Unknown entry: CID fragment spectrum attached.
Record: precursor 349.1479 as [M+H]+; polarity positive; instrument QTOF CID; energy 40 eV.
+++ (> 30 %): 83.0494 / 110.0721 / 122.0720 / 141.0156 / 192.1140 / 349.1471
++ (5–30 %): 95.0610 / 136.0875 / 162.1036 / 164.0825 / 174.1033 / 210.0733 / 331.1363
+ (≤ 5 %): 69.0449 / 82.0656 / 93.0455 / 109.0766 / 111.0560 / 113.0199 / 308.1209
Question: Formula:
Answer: C17H18F2N4O2
Question: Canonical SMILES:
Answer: Cc1nccc(NC2COCCC2NC(=O)c2cccc(F)c2F)n1
Question: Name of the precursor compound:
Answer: 2,3-difluoro-N-[(3S,4S)-3-[(2-methylpyrimidin-4-yl)amino]oxan-4-yl]benzamide
